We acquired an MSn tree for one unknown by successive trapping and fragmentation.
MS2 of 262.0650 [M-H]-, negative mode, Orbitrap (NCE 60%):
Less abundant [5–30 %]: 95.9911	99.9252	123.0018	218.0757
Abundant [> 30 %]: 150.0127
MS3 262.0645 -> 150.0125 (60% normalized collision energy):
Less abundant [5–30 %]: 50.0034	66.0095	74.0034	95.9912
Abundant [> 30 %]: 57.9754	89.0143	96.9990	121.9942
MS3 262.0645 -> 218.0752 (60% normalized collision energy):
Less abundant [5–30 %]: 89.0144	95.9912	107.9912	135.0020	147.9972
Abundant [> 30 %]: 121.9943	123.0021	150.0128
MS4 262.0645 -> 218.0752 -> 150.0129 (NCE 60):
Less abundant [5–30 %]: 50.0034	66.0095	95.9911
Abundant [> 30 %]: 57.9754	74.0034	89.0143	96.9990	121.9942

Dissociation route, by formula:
C12H12N3O2S- -(C6H8O2)-> C6H4N3S-
C12H12N3O2S- -(CO2)-> C11H12N3S- -(C5H8)-> C6H4N3S-
What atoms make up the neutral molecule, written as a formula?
C12H13N3O2S
Connectivity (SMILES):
O=C(O)C1CCCN(c2ncnc3sccc23)C1
